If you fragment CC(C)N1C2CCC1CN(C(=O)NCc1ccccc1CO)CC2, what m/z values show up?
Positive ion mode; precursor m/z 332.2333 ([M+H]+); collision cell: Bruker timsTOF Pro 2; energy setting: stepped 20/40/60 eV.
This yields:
93.0705   0.06 C7H9+
97.0404   0.13 C4H5N2O+
110.0970   0.08 C7H12N+
153.1032   0.64 C8H13N2O+
169.1708   0.08 C10H21N2+
195.1497   0.19 C11H19N2O+
314.2224   0.10 C19H28N3O+
332.2339   1.00 C19H30N3O2+
Ion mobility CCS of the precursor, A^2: 174.7
